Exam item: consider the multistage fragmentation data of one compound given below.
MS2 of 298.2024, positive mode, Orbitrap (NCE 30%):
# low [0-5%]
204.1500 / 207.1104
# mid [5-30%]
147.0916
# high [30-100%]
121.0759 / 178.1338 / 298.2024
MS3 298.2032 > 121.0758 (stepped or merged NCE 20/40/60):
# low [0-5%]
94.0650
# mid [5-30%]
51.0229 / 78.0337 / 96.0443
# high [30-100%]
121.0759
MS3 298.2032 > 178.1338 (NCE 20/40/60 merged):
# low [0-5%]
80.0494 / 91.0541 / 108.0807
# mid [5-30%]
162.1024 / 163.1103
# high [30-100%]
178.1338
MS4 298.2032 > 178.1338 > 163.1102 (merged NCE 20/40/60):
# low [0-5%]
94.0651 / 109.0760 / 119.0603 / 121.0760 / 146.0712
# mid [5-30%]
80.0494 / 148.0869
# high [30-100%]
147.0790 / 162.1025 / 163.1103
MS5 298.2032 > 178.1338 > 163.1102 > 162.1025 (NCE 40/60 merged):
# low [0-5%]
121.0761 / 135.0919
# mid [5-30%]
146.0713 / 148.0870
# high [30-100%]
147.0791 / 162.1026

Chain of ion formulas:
C17H24N5+ -(C10H15N3)-> C7H9N2+
C17H24N5+ -(C7H8N2)-> C10H16N3+ -(CH3)-> C9H13N3+ -(H)-> C9H12N3+
adduct: [M+H]+
formula: C17H23N5
smiles: CCc1cc(CC)nc(N2CCN(c3ccccn3)CC2)n1
